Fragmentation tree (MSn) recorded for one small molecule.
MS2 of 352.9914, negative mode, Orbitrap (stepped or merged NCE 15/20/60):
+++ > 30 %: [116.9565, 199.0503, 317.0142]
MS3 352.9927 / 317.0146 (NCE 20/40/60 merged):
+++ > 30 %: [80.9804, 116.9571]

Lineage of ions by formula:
C15H11Cl2N2O2S-, minus ClH gives C15H10ClN2O2S-
{"adduct": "[M+Cl]-", "formula": "C15H11ClN2O2S", "smiles": "O=C(NCc1ccnc(-c2ccco2)c1)c1ccc(Cl)s1"}
